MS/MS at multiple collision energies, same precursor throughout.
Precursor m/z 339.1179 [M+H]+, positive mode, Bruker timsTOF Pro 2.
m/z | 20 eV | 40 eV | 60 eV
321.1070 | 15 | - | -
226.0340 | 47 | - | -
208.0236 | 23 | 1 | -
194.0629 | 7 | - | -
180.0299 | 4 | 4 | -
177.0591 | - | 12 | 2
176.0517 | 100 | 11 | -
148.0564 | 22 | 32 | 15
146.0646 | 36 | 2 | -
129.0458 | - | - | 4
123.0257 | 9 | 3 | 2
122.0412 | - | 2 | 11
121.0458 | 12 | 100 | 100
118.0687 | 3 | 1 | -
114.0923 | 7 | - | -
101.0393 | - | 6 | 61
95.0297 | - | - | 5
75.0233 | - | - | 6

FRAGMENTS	321.1070 C16H18FN2O2S+; 226.0340 C10H9FNO2S+; 208.0236 C10H7FNOS+; 148.0564 C9H7FN+; 146.0646 C6H12NOS+
FORMULA	C16H19FN2O3S
SMILES	S(=O)(Cc1coc(-c2cccc(F)c2)n1)C(C)C(=O)NCCC
NAME	2-{[2-(3-fluorophenyl)-1,3-oxazol-4-yl]methanesulfinyl}-N-propylpropanamide
